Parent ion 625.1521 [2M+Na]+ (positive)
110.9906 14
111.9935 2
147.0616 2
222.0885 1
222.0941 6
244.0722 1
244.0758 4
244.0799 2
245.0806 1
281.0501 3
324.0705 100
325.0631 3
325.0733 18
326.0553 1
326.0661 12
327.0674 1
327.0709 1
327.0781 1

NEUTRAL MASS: 301.0806
FORMULA: C13H19NO3S2
RDBE: 5
SMILES: CN(C(=O)c1ccsc1)C1CCCCC1S(C)(=O)=O
INSTRUMENT: Bruker timsTOF Pro 2
COLLISION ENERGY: 60 eV
CCS: 235.0
